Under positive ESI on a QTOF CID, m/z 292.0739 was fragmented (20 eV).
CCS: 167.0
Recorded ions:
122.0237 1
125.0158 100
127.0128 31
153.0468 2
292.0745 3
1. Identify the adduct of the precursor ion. [M+H]+
2. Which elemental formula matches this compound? C15H14ClNO3
3. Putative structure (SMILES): O(CC)c1ncccc1C(=O)OCc1ccc(Cl)cc1
